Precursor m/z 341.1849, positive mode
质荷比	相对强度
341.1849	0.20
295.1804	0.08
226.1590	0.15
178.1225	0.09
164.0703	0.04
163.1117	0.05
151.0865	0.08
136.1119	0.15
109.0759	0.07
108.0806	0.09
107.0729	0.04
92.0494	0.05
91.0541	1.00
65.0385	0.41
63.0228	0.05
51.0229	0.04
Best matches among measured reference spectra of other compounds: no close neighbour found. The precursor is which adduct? [M+H]+. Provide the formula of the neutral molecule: C20H24N2O3. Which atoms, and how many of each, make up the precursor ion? C20H25N2O3+. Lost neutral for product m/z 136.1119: C11H11NO3. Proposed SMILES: c1(NC(=O)CC(NCc2ccccc2)C(=O)O)c(C)cccc1CC. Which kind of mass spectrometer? Orbitrap ID-X, MSn scans merged into one pseudo-MS2. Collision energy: merged NCE 20/30/40/60.
